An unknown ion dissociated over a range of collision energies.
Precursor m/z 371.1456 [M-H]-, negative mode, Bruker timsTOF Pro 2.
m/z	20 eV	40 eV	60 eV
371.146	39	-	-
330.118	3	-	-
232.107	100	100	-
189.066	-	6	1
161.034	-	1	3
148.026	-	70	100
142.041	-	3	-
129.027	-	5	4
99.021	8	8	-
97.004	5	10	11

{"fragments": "232.107 C10H13F3N3-", "formula": "C15H19F3N6O2", "smiles": "Cc1noc(CNC(=O)N(C)CC2CCc3nc(C(F)(F)F)cn3C2)n1"}
